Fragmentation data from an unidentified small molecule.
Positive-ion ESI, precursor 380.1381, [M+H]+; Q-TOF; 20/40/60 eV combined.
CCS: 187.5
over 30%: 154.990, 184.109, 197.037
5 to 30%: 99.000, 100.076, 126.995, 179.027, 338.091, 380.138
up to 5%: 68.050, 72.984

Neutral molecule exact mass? 379.1299
Proposed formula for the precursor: C18H23ClN3O4+
What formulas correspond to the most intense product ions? 338.091 C15H17ClN3O4+; 197.037 C10H10ClO2+; 184.109 C8H14N3O2+; 179.027 C10H8ClO+; 154.990 C7H4ClO2+; 126.995 C6H4ClO+; 100.076 C5H10NO+; 99.000 C5H4Cl+
The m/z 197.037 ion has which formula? C10H10ClO2+
What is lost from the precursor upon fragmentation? C3H6 (propene) to 338.091
Candidate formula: C18H22ClN3O4
RDB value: 9
Functional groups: amide; methoxy; benzene ring; pyrrolidine; aryl chloride
Putative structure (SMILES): COC1CC(c2nc(C)no2)N(C(=O)c2cc(Cl)ccc2OC(C)C)C1
